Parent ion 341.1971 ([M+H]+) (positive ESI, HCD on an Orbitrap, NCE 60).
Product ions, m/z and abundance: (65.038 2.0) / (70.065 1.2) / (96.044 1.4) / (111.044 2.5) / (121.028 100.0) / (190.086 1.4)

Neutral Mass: 340.1899
Precursor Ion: C19H25N4O2+
Fragments: 121.028 C7H5O2+
Formula: C19H24N4O2
Rdbe: 10
Groups: amide; benzene ring; pyrrolidine
Smiles: CC(C)Oc1ccc(C(=O)N2CCC(n3cc(C4CC4)nn3)C2)cc1
